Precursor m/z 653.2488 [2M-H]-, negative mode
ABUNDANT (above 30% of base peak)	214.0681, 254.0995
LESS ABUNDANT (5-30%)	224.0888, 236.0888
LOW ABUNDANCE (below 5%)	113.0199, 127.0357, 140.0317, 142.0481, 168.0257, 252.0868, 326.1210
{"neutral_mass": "327.1282", "formula": "C16H19F2NO4", "groups": "carboxylic acid, amide, benzene ring, aryl fluoride", "name": "3-{N-[(3,4-difluorophenyl)methyl]-2-(oxolan-3-yl)acetamido}propanoic acid", "smiles": "O=C(O)CCN(Cc1ccc(F)c(F)c1)C(=O)CC1CCOC1", "instrument": "Bruker timsTOF Pro 2", "collision_energy": "60 eV", "ccs": "252.3"}
